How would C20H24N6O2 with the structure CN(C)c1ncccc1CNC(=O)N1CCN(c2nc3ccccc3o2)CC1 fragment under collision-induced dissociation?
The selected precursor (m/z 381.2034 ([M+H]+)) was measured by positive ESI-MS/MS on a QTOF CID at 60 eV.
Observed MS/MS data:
(92.050, 70) [C6H6N+]  (94.066, 4) [C6H8N+]  (108.069, 6) [C6H8N2+]  (108.082, 4)  (118.066, 4) [C8H8N+]
(121.076, 4) [C7H9N2+]  (123.092, 25) [C7H11N2+]  (134.060, 4)  (135.092, 100) [C8H11N2+]  (161.072, 13) [C9H9N2O+]
(188.084, 3) [C10H10N3O+]  (230.093, 9) [C12H12N3O2+]
Collision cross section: 183.6
